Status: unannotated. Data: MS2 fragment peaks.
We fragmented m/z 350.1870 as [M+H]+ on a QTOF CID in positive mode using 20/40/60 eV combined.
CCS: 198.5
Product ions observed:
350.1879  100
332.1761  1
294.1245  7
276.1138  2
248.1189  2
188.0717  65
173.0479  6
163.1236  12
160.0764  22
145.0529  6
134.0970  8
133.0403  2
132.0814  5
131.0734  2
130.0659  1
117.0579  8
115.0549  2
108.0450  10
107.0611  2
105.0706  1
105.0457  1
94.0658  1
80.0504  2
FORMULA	C21H23N3O2
SMILES	CC1(C)C(=O)Nc2ccc(C(=O)N3CC(C)(C)C3c3cccnc3)cc21
